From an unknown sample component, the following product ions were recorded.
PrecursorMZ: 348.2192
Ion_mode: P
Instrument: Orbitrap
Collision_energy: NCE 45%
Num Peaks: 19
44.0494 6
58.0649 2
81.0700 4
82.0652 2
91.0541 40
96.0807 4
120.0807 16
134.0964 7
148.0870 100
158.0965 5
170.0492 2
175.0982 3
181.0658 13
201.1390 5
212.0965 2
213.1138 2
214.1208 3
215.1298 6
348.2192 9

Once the [M+H]+ adduct is accounted for, M = 348.2192 - 1.0073 = 347.2119 Da.
How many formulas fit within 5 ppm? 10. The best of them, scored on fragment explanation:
C18H26FN5O -0.6 ppm, 92%
C20H30ClN3 -2.6 ppm, 92%
C21H25N5 +2.7 ppm, 92%
Tie-break: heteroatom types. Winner C21H25N5 (+2.7 ppm, RDBE 12); runner-up C20H30ClN3 needs more element kinds.
Fragment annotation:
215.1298 C12H15N4+, loss of C9H11N
158.0965 C11H12N+, loss of C10H14N4
148.0870 C8H10N3+, loss of C13H16N2
134.0964 C9H12N+, loss of C12H14N4
120.0807 C8H10N+, loss of C13H16N4
91.0541 C7H7+, loss of C14H19N5; benzyl/tropylium
44.0494 C2H6N+, loss of C19H20N4
Fragment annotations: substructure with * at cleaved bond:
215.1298 *C1CN(c2cc(C)nc3cc(C)nn23)CC1*
158.0965 *C1CN(Cc2ccccc2)CC1*
148.0870 *c1cc(C)nc2cc(C)nn12
134.0964 *CN(C*)Cc1ccccc1
Output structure Cc1cc(N2CC3CN(Cc4ccccc4)CC3C2)n2nc(C)cc2n1, formula C21H25N5.
Stereochemistry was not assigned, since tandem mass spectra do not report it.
